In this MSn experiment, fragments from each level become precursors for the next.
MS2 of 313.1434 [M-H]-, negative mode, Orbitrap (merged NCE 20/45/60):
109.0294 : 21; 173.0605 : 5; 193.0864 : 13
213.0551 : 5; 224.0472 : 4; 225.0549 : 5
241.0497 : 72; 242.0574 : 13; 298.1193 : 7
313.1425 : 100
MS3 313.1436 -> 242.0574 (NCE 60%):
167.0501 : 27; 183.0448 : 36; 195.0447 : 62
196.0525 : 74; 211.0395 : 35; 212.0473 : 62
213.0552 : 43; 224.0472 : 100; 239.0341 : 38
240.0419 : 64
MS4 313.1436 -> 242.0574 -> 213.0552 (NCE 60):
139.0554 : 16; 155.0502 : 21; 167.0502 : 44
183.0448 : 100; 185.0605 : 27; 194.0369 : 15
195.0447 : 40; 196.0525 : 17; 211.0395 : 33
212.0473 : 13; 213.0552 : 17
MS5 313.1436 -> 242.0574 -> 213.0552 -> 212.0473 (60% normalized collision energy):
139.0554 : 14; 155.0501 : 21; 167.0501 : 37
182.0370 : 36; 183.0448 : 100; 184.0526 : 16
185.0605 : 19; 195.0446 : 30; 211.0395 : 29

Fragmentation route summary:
C19H21O4- -(C5H11)-> C14H10O4- -(CHO)-> C13H9O3- -(H)-> C13H8O3-
1. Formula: C19H22O4
2. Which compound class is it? Lignans, neolignans and related compounds > Aryltetralin lignans
3. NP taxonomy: Shikimates and Phenylpropanoids > Lignans > Arylnaphthalene and aryltetralin lignans
4. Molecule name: (+)-(7'S,8S,8'S)-3',4,4'-trihydroxy-5-methoxy-2,7'-cyclolignan
5. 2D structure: COc1cc2c(cc1O)C(c1ccc(O)c(O)c1)C(C)C(C)C2
